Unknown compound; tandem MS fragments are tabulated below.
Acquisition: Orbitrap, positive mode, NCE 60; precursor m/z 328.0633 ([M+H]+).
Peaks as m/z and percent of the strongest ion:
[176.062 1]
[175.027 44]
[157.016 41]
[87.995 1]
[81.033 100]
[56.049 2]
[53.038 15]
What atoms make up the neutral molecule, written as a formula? C12H14ClN5O2S. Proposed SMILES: Cc1c(Cl)c(C(=O)NNC(=S)NCc2ccco2)nn1C.
